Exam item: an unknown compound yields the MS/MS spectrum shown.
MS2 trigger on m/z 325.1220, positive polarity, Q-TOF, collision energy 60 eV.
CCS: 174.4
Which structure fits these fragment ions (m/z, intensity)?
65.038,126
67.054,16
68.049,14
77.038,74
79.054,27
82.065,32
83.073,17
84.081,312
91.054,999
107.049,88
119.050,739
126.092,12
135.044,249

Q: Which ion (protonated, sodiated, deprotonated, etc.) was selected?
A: [M+H]+
Q: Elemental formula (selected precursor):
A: C15H21N2O4S+
Q: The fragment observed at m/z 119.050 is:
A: C8H7O+
Q: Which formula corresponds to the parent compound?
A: C15H20N2O4S
Q: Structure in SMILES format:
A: CC(=O)N1CCC(NS(=O)(=O)c2ccc3c(c2)CCO3)CC1
